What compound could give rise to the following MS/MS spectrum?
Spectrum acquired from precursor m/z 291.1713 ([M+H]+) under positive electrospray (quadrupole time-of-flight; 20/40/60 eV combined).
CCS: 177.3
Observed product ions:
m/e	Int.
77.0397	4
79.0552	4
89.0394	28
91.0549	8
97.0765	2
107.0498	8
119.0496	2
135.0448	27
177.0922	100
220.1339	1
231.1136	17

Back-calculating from [M+H]+, 291.1713 - 1.0073 yields a neutral mass of 290.1640 Da.
Within 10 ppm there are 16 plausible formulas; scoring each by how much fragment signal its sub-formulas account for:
C16H22N2O3 +3.4 ppm, 98%
C11H23ClN6O +6.3 ppm, 75%
C10H23N6O2P +6.9 ppm, 72%
C9H19FN8O2 +8.7 ppm, 72%
Chosen: C16H22N2O3. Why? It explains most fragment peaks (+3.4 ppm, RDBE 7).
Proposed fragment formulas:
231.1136 C13H15N2O2+, loss of C3H8O
177.0922 C11H13O2+, loss of C5H10N2O
135.0448 C8H7O2+, loss of C8H16N2O
107.0498 C7H7O+, loss of C9H16N2O2
91.0549 C7H7+, loss of C9H16N2O3; benzyl/tropylium
89.0394 C7H5+, loss of C9H18N2O3
79.0552 C6H7+, loss of C10H16N2O3
77.0397 C6H5+, loss of C10H18N2O3; phenyl
Formula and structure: C16H22N2O3; c1cc(C(=O)N2CCNC(=O)CC2)ccc1COC(C)C
